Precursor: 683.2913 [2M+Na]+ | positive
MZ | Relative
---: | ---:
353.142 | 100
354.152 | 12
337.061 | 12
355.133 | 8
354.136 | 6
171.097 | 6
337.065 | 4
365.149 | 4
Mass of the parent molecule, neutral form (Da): 330.1514
Formula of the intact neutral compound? C17H22N4OS
Which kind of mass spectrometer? Bruker timsTOF Pro 2
CE: 40 eV
CCS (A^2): 254.8
